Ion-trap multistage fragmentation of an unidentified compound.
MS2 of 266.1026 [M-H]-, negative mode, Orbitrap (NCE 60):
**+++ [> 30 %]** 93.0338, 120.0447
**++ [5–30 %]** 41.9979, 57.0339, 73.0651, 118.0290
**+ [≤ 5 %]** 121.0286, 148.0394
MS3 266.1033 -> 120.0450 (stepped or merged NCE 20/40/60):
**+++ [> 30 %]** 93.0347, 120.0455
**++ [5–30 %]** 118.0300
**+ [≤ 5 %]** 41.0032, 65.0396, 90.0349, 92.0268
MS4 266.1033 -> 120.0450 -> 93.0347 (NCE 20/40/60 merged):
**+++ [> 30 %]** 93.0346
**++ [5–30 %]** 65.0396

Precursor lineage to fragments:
C13H16NO5- -(C6H10O4)-> C7H6NO- -(CHN)-> C6H5O-
Q: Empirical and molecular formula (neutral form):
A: C13H17NO5
Q: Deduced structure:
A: CC(C)(C)OC(=O)NC(C(=O)O)c1ccc(O)cc1
